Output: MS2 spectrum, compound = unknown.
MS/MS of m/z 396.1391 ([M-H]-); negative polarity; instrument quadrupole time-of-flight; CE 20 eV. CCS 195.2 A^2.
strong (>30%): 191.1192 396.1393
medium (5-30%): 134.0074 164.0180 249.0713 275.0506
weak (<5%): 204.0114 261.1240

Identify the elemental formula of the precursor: C21H22N3O3S-. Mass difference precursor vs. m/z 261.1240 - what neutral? C7H5NS. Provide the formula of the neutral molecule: C21H23N3O3S. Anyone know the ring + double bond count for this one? 12. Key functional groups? amide; lactam; thioether; benzene ring. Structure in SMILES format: Cc1ccc(C)c(NC(=O)CN(C)C(=O)CN2C(=O)CSc3ccccc32)c1.
